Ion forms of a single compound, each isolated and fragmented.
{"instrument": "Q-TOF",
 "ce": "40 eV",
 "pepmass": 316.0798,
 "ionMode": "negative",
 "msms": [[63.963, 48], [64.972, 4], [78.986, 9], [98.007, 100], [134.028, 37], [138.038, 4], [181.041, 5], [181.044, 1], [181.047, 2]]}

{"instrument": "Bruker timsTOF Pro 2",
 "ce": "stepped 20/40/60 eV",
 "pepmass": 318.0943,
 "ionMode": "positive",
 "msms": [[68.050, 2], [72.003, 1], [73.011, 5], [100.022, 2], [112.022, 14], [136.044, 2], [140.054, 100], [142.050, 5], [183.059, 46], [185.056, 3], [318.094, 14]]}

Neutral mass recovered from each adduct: 317.0871 from 316.0798 as [M-H]-, 317.0870 from 318.0943 as [M+H]+.
FORMULA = C12H19N3O3S2
FRAGMENTS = from the [M-H]- precursor, 138.038 C7H8NS-, 134.028 C4H8NO2S-, 98.007 C4H4NS-, 78.986 CH3O2S-, 63.963 O2S-
SMILES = CCC(NC(=O)N1CCS(=O)(=O)CC1)c1nc(C)cs1
